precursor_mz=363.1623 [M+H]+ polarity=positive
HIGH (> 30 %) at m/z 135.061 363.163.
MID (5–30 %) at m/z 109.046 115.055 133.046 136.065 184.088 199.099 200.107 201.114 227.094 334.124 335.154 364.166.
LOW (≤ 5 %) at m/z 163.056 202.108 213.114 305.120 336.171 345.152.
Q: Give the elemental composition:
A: C21H19FN4O
Q: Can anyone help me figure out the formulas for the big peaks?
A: 334.124 C19H15FN4O+, 227.094 C12H11N4O+, 135.061 C9H8F+, 133.046 C9H6F+, 109.046 C7H6F+
Q: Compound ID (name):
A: N-[3-(3-cyclopropyl-1H-1,2,4-triazol-5-yl)phenyl]-1-(3-fluorophenyl)cyclopropane-1-carboxamide
Q: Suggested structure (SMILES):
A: O=C(Nc1cccc(-c2nc(C3CC3)n[nH]2)c1)C1(c2cccc(F)c2)CC1
Q: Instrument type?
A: Bruker timsTOF Pro 2
Q: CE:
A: 40 eV
Q: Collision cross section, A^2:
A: 198.9
